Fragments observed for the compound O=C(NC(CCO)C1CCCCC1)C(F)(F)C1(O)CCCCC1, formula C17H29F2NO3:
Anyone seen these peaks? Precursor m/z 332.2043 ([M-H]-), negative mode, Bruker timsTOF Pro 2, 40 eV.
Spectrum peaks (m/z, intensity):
94.011; 37 / 137.096; 3 / 138.092; 17 / 216.119; 2 / 234.132; 100
CCS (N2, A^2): 179.0
